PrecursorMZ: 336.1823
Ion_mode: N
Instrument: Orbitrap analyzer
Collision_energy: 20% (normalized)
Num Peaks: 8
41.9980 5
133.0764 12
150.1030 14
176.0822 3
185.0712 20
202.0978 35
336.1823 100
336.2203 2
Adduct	[M-H]-
Formula	C19H23N5O
Groups	amide; benzene ring; piperidine; imidazole
Smiles	CCc1nc2ccccc2n1CC(=O)N1CCCCC1c1ncc[nH]1
